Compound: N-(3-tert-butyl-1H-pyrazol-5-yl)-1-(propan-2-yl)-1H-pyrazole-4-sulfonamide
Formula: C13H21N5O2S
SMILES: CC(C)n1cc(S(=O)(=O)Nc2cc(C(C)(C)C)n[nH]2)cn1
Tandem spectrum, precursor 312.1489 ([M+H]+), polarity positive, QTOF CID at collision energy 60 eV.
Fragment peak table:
strong (>30%): 124.088 [C6H10N3+] 150.104 94.066 [C6H8N+]
medium (5-30%): 108.082 [C7H10N+] 96.056 130.992 [C3H3N2O2S+] 84.057 [C3H6N3+] 138.103 [C7H12N3+] 114.997 [C3H3N2OS+] 80.050 [C5H6N+]
weak (<5%): 135.080 83.049
Ion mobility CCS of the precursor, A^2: 181.3
